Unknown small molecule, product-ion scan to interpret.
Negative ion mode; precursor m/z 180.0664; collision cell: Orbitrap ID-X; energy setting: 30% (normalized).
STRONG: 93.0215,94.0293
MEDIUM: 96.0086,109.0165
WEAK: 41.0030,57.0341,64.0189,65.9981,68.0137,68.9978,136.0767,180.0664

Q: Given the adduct [M-H]-, what is the neutral mass? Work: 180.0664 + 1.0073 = 181.0737 Da.
We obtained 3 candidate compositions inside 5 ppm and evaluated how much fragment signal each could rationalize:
C7H13F2NS 0.0 ppm, 0%
C9H11NO3 -1.2 ppm, 100%
C4H12ClN5O +3.5 ppm, 8%
Second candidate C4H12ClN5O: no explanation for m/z 136.0767. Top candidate C9H11NO3: C8H10NO-.
Since C9H11NO3 explains more fragment intensity than any rival, it was chosen (-1.2 ppm, RDBE 5).
Product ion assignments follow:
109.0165 C5H3NO2-, loss of C4H7O
94.0293 C5H4NO-, loss of C4H6O2
93.0215 C5H3NO-, loss of C4H7O2
Matched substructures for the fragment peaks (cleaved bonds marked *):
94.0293 *Oc1cncc(*)c1
93.0215 *Oc1cncc(*)c1
Output: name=5-Isopropoxynicotinic acid; formula=C9H11NO3; smiles=CC(C)Oc1cncc(C(=O)O)c1
